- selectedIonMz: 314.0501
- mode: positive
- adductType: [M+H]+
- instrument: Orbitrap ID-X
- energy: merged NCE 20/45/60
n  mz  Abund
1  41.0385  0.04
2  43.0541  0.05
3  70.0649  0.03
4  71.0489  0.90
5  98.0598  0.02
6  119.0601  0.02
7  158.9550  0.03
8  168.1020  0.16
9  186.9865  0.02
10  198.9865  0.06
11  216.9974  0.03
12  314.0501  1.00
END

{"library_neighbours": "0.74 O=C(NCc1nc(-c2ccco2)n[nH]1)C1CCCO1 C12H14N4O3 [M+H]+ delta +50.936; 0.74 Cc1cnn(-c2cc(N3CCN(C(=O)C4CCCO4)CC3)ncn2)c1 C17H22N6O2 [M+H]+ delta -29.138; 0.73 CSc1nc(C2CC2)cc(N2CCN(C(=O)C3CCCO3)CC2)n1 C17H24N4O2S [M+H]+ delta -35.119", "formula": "C12H16BrN3O2", "smiles": "O=C(C1CCCO1)N1CC(Cn2cc(Br)cn2)C1"}
